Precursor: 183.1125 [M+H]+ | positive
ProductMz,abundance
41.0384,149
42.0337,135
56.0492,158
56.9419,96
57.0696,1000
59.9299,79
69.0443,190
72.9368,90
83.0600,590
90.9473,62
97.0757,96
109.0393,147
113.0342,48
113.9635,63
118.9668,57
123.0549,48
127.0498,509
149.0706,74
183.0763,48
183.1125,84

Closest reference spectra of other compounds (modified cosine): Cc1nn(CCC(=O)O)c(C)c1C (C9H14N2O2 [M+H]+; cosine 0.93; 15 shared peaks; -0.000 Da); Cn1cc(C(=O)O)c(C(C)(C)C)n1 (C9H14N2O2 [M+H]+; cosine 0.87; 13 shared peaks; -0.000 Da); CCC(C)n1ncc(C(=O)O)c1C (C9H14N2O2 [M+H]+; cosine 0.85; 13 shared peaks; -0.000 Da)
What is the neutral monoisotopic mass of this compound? 182.1055
Formula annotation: C9H14N2O2
Characteristic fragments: 57.0696 = butyl cation
Suggested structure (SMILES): CCC(C)n1nc(C(=O)O)cc1C
Which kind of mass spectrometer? Orbitrap ID-X
Energy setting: NCE 45%
